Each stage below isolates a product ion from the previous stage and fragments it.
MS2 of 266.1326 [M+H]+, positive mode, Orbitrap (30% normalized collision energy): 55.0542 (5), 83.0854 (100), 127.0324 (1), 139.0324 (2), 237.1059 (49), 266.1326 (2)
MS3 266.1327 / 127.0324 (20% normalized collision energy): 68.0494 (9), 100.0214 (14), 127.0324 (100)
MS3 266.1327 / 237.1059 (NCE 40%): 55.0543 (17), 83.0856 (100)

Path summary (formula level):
C13H20N3OS+, minus C8H13NO gives C5H7N2S+
C13H20N3OS+, minus CH3N gives C12H17N2OS+
- Formula: C13H19N3OS
- Structure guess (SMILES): CC1(C(=O)Nc2nc3c(s2)CNCC3)CCCC1
